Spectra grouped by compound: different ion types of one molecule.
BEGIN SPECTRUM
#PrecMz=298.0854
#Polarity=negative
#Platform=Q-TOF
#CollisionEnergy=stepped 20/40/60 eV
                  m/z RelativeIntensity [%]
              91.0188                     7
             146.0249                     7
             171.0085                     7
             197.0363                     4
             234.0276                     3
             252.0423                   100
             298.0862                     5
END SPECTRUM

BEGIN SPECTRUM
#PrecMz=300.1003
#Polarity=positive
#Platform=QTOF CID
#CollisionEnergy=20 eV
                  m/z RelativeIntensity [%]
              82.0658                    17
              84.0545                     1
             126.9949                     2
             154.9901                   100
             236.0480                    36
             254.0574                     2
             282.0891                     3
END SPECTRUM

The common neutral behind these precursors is 299.0927 from 298.0854 as [M-H]-, 299.0930 from 300.1003 as [M+H]+.
Top-ranked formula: C14H18ClNO4. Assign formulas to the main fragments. from the [M+H]+ precursor, 282.0891 C14H17ClNO3+; 236.0480 C12H11ClNO2+; 154.9901 C7H4ClO2+; 82.0658 C5H8N+. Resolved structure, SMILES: CCOC1CC(O)(CNC(=O)c2ccc(Cl)c(O)c2)C1.
